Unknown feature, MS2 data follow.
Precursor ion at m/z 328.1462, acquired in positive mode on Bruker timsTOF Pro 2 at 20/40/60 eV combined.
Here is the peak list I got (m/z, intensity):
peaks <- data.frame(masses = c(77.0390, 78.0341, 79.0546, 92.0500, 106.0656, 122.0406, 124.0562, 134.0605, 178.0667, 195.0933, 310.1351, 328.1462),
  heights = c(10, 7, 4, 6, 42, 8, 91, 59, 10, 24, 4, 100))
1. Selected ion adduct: [M+H]+
2. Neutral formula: C18H18FN3O2
3. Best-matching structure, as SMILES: O=C(CCc1cccnc1)NC1CCN(c2ccccc2F)C1=O
